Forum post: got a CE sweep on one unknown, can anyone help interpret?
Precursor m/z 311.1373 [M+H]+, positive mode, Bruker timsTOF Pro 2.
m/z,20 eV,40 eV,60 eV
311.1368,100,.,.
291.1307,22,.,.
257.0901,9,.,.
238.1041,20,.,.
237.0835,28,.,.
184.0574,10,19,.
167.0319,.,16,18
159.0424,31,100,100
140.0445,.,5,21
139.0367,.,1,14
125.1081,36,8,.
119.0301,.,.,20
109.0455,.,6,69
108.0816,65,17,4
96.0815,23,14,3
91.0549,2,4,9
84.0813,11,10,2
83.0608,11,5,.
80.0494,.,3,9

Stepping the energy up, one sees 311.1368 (C16H18F3N2O+) lose its lead to 159.0424 (C8H6F3+).
Major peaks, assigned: 291.1307 C16H17F2N2O+, 238.1041 C13H14F2NO+, 237.0835 C12H11F2N2O+, 184.0574 C9H8F2NO+, 167.0319 C9H5F2O+, 159.0424 C8H6F3+, 125.1081 C7H13N2+, 96.0815 C6H10N+. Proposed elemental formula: C16H17F3N2O. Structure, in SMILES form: O=C(Cc1cccc(C(F)(F)F)c1)N(CCC#N)CC1CC1.
